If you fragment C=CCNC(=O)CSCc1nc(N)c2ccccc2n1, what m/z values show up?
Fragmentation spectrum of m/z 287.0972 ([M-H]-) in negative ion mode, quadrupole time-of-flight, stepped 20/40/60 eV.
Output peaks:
**WEAK [up to 5%]** 170.072 / 188.024
**MEDIUM [5 to 30%]** 188.030 [C9H6N3S-] / 189.037
**STRONG [over 30%]** 117.046 / 158.072 [C9H8N3-] / 253.110
CCS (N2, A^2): 176.8
